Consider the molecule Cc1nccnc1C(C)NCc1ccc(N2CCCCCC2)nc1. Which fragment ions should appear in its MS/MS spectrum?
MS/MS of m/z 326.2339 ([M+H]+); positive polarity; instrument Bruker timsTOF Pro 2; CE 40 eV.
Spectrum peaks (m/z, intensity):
strong (>30%): 189.139
medium (5-30%): 191.155 204.149 107.060
weak (<5%): 177.138 123.092 133.076 132.068 121.076
CCS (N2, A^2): 185.7
